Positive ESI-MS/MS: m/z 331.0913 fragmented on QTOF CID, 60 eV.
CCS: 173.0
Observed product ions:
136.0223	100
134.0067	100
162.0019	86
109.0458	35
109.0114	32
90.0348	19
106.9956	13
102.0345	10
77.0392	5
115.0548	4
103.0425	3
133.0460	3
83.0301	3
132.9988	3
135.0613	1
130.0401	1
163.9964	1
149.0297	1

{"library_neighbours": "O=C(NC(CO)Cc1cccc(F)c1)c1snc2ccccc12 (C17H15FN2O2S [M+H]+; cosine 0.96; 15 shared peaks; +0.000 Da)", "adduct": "[M+H]+", "candidate_formulas": "C10H15N6O5P (-0.4 ppm), C17H15FN2O2S (+0.6 ppm), C9H11F5N6O2 (-7.1 ppm), C17H12F2N2O3 (+7.3 ppm); 82 CHNOPSFCl formulas within 10 ppm", "formula": "C17H15FN2O2S", "diagnostic_ions": "109.0458 = fluorobenzyl", "groups": "amide; alcohol; benzene ring; aryl fluoride", "smiles": "O=C(NC(CO)Cc1ccc(F)cc1)c1snc2ccccc12"}
